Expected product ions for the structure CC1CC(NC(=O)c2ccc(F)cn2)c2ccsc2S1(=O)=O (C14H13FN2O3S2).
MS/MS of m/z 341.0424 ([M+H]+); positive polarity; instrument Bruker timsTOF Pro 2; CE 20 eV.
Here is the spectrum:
96.025	3 C5H3FN+
124.020	20 C6H3FNO+
135.027	2
136.035	62 C8H8S+
137.042	70 C8H9S+
141.047	100 C6H6FN2O+
156.978	23 C6H5OS2+
193.078	4 C10H10FN2O+
201.004	21 C8H9O2S2+
341.043	4 C14H14FN2O3S2+
CCS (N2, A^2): 171.4
